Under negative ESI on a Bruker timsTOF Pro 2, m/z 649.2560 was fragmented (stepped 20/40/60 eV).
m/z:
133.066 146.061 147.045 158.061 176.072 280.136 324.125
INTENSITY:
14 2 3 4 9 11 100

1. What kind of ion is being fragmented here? [2M-H]-
2. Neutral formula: C19H19NO4
3. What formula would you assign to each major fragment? 324.125 C19H18NO4-; 280.136 C18H18NO2-; 133.066 C9H9O-
4. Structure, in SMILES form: c1cccc2c1CC(C(=O)NCCc1cccc(C(=O)O)c1)CO2
